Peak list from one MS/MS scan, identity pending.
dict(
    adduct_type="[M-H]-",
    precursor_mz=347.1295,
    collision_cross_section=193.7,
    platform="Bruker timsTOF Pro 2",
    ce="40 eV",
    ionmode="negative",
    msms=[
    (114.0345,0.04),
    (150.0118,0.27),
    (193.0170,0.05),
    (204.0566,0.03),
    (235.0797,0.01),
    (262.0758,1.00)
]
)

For [M-H]- the neutral molecule weighs 347.1295 + 1.0073 = 348.1368.
79 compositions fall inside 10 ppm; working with C17H21ClN4O2 (+4.2 ppm; RDBE 9).
Candidate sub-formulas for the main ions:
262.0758 C13H13ClN3O-, loss of C4H7NO
193.0170 C9H6ClN2O-, loss of C8H14N2O
150.0118 C8H5ClN-, loss of C9H15N3O2
114.0345 C8H4N-, loss of C9H16ClN3O2
Bond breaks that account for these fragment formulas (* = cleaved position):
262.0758 *N1CCN(C(=O)c2cc3cc(Cl)ccc3[nH]2)CC1
193.0170 *N(*)C(=O)c1cc2cc(Cl)ccc2[nH]1
150.0118 *c1cc2cc(Cl)ccc2[nH]1
114.0345 *c1ccc2[nH]c(*)cc2c1
The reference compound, CC(C)NC(=O)N1CCN(C(=O)c2cc3cc(Cl)ccc3[nH]2)CC1, has the formula C17H21ClN4O2.
